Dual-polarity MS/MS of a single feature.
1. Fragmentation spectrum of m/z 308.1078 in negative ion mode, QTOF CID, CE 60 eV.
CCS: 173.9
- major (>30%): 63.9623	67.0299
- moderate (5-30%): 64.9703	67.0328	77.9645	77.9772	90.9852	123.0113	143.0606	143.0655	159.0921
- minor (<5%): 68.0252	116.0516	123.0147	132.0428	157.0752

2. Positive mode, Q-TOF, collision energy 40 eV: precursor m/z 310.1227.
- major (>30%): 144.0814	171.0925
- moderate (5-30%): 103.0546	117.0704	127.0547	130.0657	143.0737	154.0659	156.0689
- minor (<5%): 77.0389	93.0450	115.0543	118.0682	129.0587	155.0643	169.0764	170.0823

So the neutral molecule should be 309.1151 from 308.1078 as [M-H]-, 309.1154 from 310.1227 as [M+H]+.
Formula: C14H19N3O3S
Fragments: from the [M+H]+ precursor, 171.0925 C11H11N2+; 169.0764 C11H9N2+; 154.0659 C11H8N+; 103.0546 C8H7+
Smiles: C(COC)S(=O)(=O)NC(C)c1cccc(-n2cccn2)c1
Name: 2-methoxy-N-{1-[3-(1H-pyrazol-1-yl)phenyl]ethyl}ethane-1-sulfonamide
